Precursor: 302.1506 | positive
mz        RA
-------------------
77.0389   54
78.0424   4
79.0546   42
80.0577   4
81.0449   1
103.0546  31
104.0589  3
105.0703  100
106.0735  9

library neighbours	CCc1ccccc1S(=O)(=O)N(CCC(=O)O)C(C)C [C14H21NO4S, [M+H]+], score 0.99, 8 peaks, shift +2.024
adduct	[M+H]+
neutral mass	301.1426
candidate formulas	C16H19N3O3 (+2.3 ppm), C11H20ClN7O (+5.1 ppm), C11H25F2N3S2 (-8.2 ppm), C11H17F2N7O (-9.8 ppm); 30 CHNOPSFCl formulas within 10 ppm
formula	C16H19N3O3
fragments	105.0703 C8H9+, 79.0546 C6H7+, 77.0389 C6H5+
diagnostic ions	77.0389 = phenyl
smiles	COC(=O)CN(Cc1ccccc1C)C(=O)Cn1cccn1
instrument	Bruker timsTOF Pro 2
collision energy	60 eV
ccs	167.9
